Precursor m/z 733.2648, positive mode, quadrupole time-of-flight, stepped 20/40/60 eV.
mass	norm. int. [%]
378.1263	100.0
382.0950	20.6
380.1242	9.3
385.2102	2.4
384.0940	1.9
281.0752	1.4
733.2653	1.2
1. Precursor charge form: [2M+Na]+
2. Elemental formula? C16H22FN3O3S
3. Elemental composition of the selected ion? C32H44F2N6NaO6S2+
